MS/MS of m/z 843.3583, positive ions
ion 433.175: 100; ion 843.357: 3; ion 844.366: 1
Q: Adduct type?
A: [2M+Na]+
Q: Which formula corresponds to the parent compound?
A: C23H26N2O5
Q: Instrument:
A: Bruker timsTOF Pro 2
Q: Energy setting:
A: 20 eV
Q: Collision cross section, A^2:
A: 285.5
